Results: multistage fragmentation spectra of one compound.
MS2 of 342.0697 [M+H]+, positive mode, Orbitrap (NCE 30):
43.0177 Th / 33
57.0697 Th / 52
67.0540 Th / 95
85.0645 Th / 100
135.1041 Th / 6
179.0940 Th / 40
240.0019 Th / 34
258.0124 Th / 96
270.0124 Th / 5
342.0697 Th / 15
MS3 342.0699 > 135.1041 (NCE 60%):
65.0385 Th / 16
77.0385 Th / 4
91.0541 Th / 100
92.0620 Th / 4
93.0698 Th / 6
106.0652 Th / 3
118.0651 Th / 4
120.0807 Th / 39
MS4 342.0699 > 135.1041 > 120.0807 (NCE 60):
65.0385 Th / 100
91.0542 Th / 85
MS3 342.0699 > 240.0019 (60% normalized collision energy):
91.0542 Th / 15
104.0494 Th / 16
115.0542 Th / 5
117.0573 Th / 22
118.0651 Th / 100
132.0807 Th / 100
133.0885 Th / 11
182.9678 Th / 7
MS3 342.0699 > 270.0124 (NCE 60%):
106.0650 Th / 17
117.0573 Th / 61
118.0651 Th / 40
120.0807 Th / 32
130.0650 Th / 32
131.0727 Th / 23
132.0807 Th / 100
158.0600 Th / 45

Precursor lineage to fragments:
C15H21BrNO3+ -(C6H8BrO3)-> C9H13N+ -(CH3)-> C8H10N+
C15H21BrNO3+ -(C5H10O2)-> C10H11BrNO+
C15H21BrNO3+ -(C4H8O)-> C11H13BrNO2+
Predicted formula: C15H20BrNO3. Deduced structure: CCN(c1cc(Br)cc(C(=O)O)c1C)C1CCOCC1.
